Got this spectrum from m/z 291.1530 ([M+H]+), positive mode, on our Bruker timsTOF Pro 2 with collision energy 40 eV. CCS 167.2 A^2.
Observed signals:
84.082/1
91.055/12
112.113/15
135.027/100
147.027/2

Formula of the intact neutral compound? C16H22N2OS. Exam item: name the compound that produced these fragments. 1-[1-(2,3-dihydro-1-benzothiophene-3-carbonyl)piperidin-3-yl]ethan-1-amine. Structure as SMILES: CC(N)C1CCCN(C(=O)C2CSc3ccccc32)C1.
